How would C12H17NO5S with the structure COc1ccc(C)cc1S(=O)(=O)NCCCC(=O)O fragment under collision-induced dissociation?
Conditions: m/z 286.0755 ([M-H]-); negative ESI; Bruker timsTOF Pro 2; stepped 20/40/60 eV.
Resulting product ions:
77.9655   6
78.9737   7
79.9809   3
121.0536   24
168.0124   2
200.0389   100
286.0774   13
